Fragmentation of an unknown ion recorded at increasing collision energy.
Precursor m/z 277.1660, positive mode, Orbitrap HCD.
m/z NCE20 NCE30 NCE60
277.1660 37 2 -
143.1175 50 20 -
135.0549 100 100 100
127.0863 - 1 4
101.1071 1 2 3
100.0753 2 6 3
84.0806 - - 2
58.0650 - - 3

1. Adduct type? [M+H]+
2. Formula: C14H20N4O2
3. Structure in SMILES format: n1ccc(NC(=O)N2CCCN(C(C)=O)CC2)c(C)c1
